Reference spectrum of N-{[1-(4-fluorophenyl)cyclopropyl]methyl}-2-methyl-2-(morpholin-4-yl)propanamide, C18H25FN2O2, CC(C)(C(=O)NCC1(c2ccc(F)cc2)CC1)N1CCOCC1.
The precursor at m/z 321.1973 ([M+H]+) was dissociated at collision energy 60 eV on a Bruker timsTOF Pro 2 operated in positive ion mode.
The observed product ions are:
84.0818 30 C5H10N+; 101.0395 3; 109.0454 6 C7H6F+; 121.0456 7 C8H6F+; 128.1076 100 C7H14NO+
CCS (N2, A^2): 172.8
